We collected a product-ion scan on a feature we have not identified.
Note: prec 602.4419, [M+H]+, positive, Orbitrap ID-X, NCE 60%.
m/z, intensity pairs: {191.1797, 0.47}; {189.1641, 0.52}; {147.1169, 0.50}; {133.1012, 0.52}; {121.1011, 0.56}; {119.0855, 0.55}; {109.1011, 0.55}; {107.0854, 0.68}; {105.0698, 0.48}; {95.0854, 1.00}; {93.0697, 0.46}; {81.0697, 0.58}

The [M+H]+ assignment implies a neutral mass of 602.4419 - 1.0073 = 601.4346 Da.
Formula: C36H59NO6, +0.6 ppm, RDBE 8 (one of 50 candidates at 5 ppm).
Fragment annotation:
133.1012 C10H13+, loss of C26H47NO6
121.1011 C9H13+, loss of C27H47NO6
119.0855 C9H11+, loss of C27H49NO6
109.1011 C8H13+, loss of C28H47NO6
107.0854 C8H11+, loss of C28H49NO6
95.0854 C7H11+, loss of C29H49NO6
81.0697 C6H9+, loss of C30H51NO6
Identified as C=C(C)C1CCC2(C(=O)OCC(N)(CO)CO)CCC3(C)C(CCC4C5(C)CCC(OC(C)=O)C(C)(C)C5CCC43C)C12 (molecular formula C36H59NO6).
